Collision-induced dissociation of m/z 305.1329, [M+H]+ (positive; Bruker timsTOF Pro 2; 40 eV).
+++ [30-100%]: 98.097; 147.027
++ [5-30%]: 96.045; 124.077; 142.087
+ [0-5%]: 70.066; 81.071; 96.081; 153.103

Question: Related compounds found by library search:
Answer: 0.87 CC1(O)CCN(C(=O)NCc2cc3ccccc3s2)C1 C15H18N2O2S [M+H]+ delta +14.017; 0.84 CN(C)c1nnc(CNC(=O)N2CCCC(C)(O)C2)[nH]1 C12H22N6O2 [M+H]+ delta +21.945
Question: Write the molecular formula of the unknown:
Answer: C16H20N2O2S
Question: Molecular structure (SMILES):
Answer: CC1(O)CCCN(C(=O)NCc2cc3ccccc3s2)C1
